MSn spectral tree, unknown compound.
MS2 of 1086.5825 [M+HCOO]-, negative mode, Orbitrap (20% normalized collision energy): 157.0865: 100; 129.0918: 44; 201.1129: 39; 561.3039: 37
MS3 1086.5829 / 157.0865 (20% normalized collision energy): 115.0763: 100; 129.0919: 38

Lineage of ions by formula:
C54H88NO21-, minus C46H75NO18 gives C8H13O3-
MolecularFormula: C53H87NO19. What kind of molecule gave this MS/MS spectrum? Organic oxygen compounds > Organooxygen compounds > Carbohydrates and carbohydrate conjugates. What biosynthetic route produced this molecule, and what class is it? Polyketides / Macrolides / Tylosins. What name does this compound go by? Tylvalosin. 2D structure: CCC1OC(=O)CC(OC(C)=O)C(C)C(OC2OC(C)C(OC3CC(C)(O)C(OC(=O)CC(C)C)C(C)O3)C(N(C)C)C2O)C(CC=O)CC(C)C(=O)C=CC(C)=CC1COC1OC(C)C(O)C(OC)C1OC.
